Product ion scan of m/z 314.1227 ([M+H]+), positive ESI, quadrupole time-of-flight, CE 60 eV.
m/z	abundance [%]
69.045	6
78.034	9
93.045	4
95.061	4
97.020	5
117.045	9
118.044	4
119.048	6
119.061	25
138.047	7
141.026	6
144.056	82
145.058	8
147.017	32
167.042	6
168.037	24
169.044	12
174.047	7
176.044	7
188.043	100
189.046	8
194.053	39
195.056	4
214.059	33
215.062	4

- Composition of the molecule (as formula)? C13H14F3N5O
- Proposed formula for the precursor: C13H15F3N5O+
- Can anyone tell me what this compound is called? 2-[(4R)-2-(1H-imidazol-2-yl)-4-methoxypyrrolidin-1-yl]-4-(trifluoromethyl)pyrimidine
- Give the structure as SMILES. COC1CC(c2ncc[nH]2)N(c2nccc(C(F)(F)F)n2)C1
